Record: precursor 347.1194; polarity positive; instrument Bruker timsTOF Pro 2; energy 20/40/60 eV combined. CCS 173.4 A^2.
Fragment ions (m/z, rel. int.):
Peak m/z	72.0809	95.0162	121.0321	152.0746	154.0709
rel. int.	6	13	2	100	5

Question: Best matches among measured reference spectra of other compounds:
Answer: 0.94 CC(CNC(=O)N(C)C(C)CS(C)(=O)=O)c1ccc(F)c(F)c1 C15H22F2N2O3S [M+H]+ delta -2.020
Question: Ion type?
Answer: [M+H]+
Question: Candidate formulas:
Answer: C15H23ClN2O3S (+1.0 ppm), C18H19ClF4 (+2.8 ppm), C13H22N4O3S2 (-3.5 ppm), C21H18N2OS (-5.4 ppm); 88 CHNOPSFCl formulas within 10 ppm
Question: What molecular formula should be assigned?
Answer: C15H23ClN2O3S
Question: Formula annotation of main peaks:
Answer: 152.0746 C5H14NO2S+, 95.0162 C2H7O2S+, 72.0809 C4H10N+
Question: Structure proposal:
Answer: CC(CS(C)(=O)=O)N(C)C(=O)NCCCc1ccc(Cl)cc1
